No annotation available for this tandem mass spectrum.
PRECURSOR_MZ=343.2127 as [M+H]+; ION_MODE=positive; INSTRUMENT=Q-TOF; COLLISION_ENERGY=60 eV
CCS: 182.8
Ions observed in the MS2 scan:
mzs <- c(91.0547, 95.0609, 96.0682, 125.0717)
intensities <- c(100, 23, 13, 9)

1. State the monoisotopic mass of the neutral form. 342.2056
2. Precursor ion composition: C19H27N4O2+
3. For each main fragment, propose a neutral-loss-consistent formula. 125.0717 C6H9N2O+, 96.0682 C5H8N2+, 95.0609 C5H7N2+, 91.0547 C7H7+
4. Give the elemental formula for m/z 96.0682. C5H8N2+
5. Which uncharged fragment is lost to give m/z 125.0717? C13H18N2O
6. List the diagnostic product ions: 91.0547 = benzyl/tropylium
7. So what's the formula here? C19H26N4O2
8. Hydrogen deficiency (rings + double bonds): 9
9. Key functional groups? amide; alcohol; tertiary amine; benzene ring; piperidine; pyrazole
10. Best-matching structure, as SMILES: Cn1nccc1C(CO)NC(=O)C1CCN(Cc2ccccc2)CC1
